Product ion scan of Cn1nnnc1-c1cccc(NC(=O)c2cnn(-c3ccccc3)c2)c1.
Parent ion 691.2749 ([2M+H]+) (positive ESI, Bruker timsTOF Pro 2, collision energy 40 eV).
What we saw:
tall [above 30% of base peak] at m/z 346.141.
medium [5-30%] at m/z 145.077	171.056	289.108	303.124	318.134.
Collision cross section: 262.9
